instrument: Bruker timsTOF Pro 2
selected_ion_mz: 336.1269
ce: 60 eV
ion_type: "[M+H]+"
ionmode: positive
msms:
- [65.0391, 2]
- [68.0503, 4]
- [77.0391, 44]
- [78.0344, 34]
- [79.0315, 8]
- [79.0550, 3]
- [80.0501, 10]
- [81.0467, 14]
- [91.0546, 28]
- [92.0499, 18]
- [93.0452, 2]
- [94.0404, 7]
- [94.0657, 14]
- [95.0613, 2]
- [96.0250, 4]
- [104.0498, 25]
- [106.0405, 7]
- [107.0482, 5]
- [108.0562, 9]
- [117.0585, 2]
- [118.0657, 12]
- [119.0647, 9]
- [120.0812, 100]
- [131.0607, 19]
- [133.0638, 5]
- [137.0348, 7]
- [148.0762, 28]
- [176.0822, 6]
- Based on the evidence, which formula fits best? C15H15F2N5O2
- Proposed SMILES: O=C(Nc1ncccc1OC(F)F)c1ccc(N2CCCC2)nn1
